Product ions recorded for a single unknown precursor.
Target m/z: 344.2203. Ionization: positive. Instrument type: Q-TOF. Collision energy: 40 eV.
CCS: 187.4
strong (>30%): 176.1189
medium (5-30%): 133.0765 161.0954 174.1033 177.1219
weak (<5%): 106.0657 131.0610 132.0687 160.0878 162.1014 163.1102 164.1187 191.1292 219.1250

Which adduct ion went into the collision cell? [M+H]+
What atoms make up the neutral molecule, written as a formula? C17H25N7O
Propose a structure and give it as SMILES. Cc1c(C(=O)N2CCCC2c2ccc(N(C)C)nn2)nnn1C(C)C
